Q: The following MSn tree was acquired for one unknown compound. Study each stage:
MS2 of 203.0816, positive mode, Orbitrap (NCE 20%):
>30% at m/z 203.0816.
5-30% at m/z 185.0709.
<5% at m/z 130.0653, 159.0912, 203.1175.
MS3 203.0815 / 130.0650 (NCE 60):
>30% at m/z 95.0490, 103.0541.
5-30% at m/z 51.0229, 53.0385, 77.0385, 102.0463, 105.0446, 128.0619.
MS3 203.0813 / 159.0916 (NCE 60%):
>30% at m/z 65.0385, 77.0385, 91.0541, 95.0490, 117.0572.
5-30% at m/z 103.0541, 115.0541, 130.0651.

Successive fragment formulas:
C11H11N2O2+, minus CO2 gives C10H11N2+
ADDUCT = [M+H]+
FORMULA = C11H10N2O2
SMILES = Cc1c(-c2ccccc2)n[nH]c1C(=O)O
NAME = 4-methyl-3-phenyl-1H-pyrazole-5-carboxylic acid
